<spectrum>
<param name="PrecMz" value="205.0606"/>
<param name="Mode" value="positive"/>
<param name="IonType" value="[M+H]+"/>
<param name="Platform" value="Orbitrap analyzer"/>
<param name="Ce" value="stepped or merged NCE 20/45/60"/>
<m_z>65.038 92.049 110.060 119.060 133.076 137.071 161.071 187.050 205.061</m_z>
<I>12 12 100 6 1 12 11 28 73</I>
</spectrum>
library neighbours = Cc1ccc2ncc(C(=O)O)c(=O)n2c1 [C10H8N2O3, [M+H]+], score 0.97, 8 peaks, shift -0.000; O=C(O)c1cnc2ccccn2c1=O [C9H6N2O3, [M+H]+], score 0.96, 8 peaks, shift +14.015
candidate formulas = C8H10F2N2S (+0.2 ppm), C10H8N2O3 (-0.8 ppm), C7H12ClF3O (+2.2 ppm), C6H12F3O2P (+3.1 ppm), C5H9ClN6O (+3.4 ppm)
formula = C10H8N2O3
fragments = 187.050 C10H7N2O2+; 161.071 C9H9N2O+; 119.060 C7H7N2+
neutral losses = H2O (water) to 187.050; CO2 (carbon dioxide) to 161.071
smiles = Cc1cccn2c(=O)c(C(=O)O)cnc12
name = 9-METHYL-4-OXO-4H-PYRIDO[1,2-A]PYRIMIDINE-3-CARBOXYLIC ACID
